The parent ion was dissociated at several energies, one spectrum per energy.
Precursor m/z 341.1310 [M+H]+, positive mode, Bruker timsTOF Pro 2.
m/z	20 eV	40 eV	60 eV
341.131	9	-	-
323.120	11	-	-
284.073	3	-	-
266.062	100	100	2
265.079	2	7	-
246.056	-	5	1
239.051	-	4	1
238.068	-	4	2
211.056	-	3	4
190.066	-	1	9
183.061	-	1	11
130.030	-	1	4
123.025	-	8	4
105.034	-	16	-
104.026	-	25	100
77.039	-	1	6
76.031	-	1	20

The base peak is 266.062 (C16H9FNO2+) when the collision energy is low and 104.026 (C7H4O+) when it is high.
Question: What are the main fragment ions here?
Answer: 323.120 C19H16FN2O2+, 266.062 C16H9FNO2+, 105.034 C7H5O+, 104.026 C7H4O+
Question: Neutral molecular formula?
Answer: C19H17FN2O3
Question: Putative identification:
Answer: 2-[5-(2-fluorophenyl)-1,3-oxazol-2-yl]-N-(1-hydroxypropan-2-yl)benzamide
Question: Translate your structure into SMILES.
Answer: CC(CO)NC(=O)c1ccccc1-c1ncc(-c2ccccc2F)o1
